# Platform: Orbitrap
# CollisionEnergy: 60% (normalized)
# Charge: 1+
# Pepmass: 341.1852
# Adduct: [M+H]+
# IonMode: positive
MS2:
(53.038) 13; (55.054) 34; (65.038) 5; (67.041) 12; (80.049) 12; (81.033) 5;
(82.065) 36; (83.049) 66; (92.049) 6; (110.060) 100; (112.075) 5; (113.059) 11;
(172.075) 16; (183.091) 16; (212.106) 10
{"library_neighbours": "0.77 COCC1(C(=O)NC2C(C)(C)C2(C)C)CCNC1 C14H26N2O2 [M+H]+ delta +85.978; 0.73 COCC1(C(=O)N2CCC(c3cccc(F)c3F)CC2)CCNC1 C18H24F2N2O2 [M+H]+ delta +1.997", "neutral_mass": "340.1787", "formula": "C20H24N2O3", "smiles": "COCC1(C(=O)Nc2ccc(Oc3ccc(C)cc3)cc2)CCNC1"}
